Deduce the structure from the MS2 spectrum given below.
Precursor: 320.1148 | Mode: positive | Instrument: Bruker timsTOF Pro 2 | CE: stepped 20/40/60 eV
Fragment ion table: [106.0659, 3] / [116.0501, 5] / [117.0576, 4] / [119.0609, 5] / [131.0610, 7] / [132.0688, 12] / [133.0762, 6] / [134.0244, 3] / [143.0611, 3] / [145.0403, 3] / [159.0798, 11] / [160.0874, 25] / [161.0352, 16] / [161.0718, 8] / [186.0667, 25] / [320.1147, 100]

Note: [M+H]+ assumed; M = 320.1148 - 1.0073 = 319.1075 Da.
Formula: C17H13N5O2, +1.9 ppm, RDBE 14 (one of 52 candidates at 10 ppm).
Diagnostic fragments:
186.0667 C10H8N3O+, loss of C7H6N2O
161.0352 C8H5N2O2+, loss of C9H9N3
160.0874 C9H10N3+, loss of C8H4N2O2
119.0609 C7H7N2+, loss of C10H7N3O2
Which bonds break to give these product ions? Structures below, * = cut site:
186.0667 *C(=O)Nc1ccc(-n2ccnc2)cc1
161.0352 *C(=O)c1cn[nH]c1-c1ccco1
160.0874 *Nc1ccc(-n2ccnc2)cc1
So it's c1(-c2ccco2)[nH]ncc1C(=O)Nc1ccc(-n2ccnc2)cc1, which fits C17H13N5O2.
